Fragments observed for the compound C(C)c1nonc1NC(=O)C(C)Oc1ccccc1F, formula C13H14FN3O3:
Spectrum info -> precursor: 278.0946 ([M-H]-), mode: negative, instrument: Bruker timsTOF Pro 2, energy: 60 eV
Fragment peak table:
Masse 65.003, Int. 5
Masse 91.019, Int. 32 <C6H3O->
Masse 111.025, Int. 100 <C6H4FO->
CCS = 161.2
